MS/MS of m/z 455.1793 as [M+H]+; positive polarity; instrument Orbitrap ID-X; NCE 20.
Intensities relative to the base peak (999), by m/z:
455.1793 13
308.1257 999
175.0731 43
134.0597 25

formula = C20H22N8O5
smiles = CN(Cc1cnc2nc(N)nc(N)c2n1)c1ccc(C(=O)NC(CCC(=O)O)C(=O)O)cc1
name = methotrexate
